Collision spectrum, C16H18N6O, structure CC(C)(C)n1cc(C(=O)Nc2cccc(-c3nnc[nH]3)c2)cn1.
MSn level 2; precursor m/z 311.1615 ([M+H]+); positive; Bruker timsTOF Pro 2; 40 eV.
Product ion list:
{[95.0245,45]|[119.0610,3]|[134.0720,5]|[144.0560,3]|[161.0828,100]|[187.0618,4]|[237.0891,3]|[255.0996,28]}
CCS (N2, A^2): 187.9
